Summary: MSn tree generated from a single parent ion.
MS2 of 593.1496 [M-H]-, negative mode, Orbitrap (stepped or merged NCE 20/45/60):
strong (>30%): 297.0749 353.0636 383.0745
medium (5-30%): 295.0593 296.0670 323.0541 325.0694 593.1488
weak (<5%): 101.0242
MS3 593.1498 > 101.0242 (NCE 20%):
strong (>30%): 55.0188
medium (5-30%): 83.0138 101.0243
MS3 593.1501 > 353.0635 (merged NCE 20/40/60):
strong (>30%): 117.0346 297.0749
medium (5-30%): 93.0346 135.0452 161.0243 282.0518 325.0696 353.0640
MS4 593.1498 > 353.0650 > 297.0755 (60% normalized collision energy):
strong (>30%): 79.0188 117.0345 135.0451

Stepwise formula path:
C27H29O15- -(C23H24O12)-> C4H5O3-
C27H29O15- -(C8H16O8)-> C19H13O7- -(C2O2)-> C17H13O5-
Deduce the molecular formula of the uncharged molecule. C27H30O15
Assign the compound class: Phenylpropanoids and polyketides > Flavonoids > Flavonoid glycosides
Natural-product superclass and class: Shikimates and Phenylpropanoids / Flavonoids / Flavones
Annotation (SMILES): O=c1cc(-c2ccc(O)cc2)oc2c(C3OC(CO)C(O)C(O)C3O)c(O)c(C3OC(CO)C(O)C(O)C3O)c(O)c12
Structure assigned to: Vicenin 2
